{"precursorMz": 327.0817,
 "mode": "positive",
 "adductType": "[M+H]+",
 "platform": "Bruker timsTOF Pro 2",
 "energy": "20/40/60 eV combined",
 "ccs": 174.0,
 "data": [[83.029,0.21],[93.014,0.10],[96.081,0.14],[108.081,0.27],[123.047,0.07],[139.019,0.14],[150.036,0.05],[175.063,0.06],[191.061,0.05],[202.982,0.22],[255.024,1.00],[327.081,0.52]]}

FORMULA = C14H15FN2O4S
NAME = 4-[(2-cyanoethyl)(cyclopropylmethyl)sulfamoyl]-3-fluorobenzoic acid
SMILES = N#CCCN(CC1CC1)S(=O)(=O)c1ccc(C(=O)O)cc1F
